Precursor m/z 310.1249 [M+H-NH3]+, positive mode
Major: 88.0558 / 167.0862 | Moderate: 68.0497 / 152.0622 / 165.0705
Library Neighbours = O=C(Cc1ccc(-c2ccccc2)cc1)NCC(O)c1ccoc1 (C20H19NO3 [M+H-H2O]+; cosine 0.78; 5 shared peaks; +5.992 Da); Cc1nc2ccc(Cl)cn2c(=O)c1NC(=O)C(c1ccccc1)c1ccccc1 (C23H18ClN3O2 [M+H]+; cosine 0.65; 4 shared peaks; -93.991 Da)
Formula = C19H19FN2O2
Fragments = 152.0622 C12H8+; 88.0558 C4H7FN+; 68.0497 C4H6N+
Name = (2S,4R)-1-(2-{[1,1'-biphenyl]-4-yl}acetyl)-4-fluoropyrrolidine-2-carboxamide
Smiles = NC(=O)C1CC(F)CN1C(=O)Cc1ccc(-c2ccccc2)cc1
Instrument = Bruker timsTOF Pro 2
Collision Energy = stepped 20/40/60 eV
Ccs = 173.8
